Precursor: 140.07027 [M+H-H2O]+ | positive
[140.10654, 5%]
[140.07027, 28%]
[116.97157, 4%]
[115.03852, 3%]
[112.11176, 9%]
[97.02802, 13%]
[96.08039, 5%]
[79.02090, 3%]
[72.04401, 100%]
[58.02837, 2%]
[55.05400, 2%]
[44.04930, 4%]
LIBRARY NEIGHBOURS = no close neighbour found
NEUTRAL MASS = 157.0739
FORMULA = C7H11NO3
INSTRUMENT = Orbitrap ID-X
COLLISION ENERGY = 20% (normalized)
